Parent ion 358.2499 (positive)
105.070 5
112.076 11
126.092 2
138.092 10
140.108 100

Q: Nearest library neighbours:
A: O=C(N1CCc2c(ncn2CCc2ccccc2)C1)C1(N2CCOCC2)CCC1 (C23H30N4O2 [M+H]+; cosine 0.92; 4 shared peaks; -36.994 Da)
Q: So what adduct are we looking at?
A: [M+H]+
Q: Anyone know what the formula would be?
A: C21H31N3O2
Q: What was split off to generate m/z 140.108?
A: C13H18N2O
Q: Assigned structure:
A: O=C(NCc1cccc(CN2CCCC2)c1)C1(N2CCOCC2)CCC1
Q: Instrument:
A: Bruker timsTOF Pro 2
Q: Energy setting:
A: 40 eV
Q: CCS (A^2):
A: 182.2
